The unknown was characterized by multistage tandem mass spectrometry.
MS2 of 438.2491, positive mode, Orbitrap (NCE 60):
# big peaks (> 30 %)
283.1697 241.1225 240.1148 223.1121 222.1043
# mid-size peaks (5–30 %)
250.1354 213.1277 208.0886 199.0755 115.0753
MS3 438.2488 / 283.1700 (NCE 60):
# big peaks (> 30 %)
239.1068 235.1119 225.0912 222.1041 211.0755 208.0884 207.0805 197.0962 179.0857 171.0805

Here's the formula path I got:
C23H36NO7+, minus C4H13NO5 gives C19H23O2+
Question: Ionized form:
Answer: [M+NH4]+
Question: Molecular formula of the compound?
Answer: C23H32O7
Question: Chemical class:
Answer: Lipids and lipid-like molecules > Prenol lipids > Diterpenoids
Question: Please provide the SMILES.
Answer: COC(=O)C1(C)CCC(O)C2(C)c3c(O)cc(C(C)C)cc3C(O)C(OC(C)=O)C12
